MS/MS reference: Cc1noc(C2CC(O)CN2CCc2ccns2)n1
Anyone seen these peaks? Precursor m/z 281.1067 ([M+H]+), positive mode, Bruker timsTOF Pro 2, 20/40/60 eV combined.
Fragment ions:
197.0753 100 C9H13N2OS+
182.0932 28 C8H12N3O2+
112.0225 23 C5H6NS+
179.0646 17 C9H11N2S+
80.0508 6 C5H6N+
141.0668 5 C6H9N2O2+
85.0118 4
281.1072 3 C12H17N4O2S+
162.0382 3 C9H8NS+
86.0077 2 C3H4NS+
